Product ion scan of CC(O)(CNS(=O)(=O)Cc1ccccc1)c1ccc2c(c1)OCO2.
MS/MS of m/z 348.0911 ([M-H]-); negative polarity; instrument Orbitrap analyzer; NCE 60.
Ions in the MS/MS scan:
| m/e | rel_int | Annotation |
| ---: | ---: | ---: |
| 170.0273 | 168 | C7H8NO2S- |
| 93.9598 | 23 |  |
| 91.9806 | 68 | CH2NO2S- |
| 78.9727 | 362 | HNO2S- |
| 64.9697 | 191 | HO2S- |
| 63.9619 | 1000 | O2S- |
